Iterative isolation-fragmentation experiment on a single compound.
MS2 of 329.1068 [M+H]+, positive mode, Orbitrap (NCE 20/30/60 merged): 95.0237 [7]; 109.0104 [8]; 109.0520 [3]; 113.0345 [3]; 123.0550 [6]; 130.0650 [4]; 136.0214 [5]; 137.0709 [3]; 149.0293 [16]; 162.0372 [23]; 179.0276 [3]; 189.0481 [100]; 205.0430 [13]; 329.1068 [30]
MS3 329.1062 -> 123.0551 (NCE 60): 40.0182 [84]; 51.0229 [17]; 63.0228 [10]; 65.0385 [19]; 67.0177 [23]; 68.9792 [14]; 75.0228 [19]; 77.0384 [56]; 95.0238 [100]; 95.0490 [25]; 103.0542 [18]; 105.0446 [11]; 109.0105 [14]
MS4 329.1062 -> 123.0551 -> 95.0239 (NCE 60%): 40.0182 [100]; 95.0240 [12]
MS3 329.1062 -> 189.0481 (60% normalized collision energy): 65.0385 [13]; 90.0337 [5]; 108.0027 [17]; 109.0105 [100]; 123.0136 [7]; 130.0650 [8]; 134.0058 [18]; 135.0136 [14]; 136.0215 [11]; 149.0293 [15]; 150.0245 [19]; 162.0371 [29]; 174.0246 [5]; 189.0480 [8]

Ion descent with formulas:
C16H17N4O2S+ -(C10H10N2OS)-> C6H7N2O+ -(C2H4)-> C4H3N2O+
C16H17N4O2S+ -(C6H8N2O2)-> C10H9N2S+
1. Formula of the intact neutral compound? C16H16N4O2S
2. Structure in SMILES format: CCn1nccc1C(=O)OC1CN(c2nc3ccccc3s2)C1
